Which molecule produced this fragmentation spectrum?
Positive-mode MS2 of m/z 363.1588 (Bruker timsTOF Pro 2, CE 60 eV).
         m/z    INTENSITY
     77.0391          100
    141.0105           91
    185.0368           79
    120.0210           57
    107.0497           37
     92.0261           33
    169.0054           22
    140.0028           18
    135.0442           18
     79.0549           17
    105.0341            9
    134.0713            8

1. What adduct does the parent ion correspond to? [M+H]+
2. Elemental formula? C18H23ClN4O2
3. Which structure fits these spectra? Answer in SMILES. COc1cc(CNC2CCN(c3ncccn3)CC2)cc(Cl)c1OC
